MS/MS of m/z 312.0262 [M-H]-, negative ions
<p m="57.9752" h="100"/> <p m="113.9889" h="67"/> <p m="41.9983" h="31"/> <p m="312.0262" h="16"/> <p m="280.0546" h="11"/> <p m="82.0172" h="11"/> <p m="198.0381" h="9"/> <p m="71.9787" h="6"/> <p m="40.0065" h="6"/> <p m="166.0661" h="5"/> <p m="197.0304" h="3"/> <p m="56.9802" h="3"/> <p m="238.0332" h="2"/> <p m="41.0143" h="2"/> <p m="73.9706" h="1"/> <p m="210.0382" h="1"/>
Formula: C15H11N3OS2
Fragments: 280.0546 C15H10N3OS-, 198.0381 C12H8NS-, 166.0661 C12H8N-, 113.9889 C3H2N2OS-, 71.9787 CN2S-
Rdbe: 12
Smiles: S=c1[nH]nc(CN2c3ccccc3Sc3ccccc32)o1
Name: 5-(10H-phenothiazin-10-ylmethyl)-1,3,4-oxadiazole-2(3H)-thione
Instrument: Orbitrap ID-X, MSn scans merged into one pseudo-MS2
Collision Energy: stepped or merged NCE 20/30/40/60
